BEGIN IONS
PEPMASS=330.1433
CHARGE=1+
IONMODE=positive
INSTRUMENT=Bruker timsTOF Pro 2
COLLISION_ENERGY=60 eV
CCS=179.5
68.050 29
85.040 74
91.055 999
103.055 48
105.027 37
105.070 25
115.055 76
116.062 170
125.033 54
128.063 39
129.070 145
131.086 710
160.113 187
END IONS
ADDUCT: [M+H]+
FORMULA: C15H18F3N3O2
SMILES: O=C(CN1CCC(c2ccccc2)C1)NC(=O)NCC(F)(F)F
